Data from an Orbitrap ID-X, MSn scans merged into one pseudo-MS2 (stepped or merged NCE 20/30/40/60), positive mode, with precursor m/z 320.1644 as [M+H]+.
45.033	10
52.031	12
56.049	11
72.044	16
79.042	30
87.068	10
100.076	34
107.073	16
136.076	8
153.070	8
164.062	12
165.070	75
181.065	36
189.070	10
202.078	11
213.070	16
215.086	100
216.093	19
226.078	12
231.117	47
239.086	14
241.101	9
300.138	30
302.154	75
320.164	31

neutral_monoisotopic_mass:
319.1572
Determine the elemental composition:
C21H21NO2
Peak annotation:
302.154 C21H20NO+; 215.086 C17H11+; 165.070 C13H9+
Which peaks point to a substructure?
100.076 = methylene-morpholinium
Canonical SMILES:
c12ccccc1C(O)(CC#CCN1CCOCC1)c1ccccc1-2
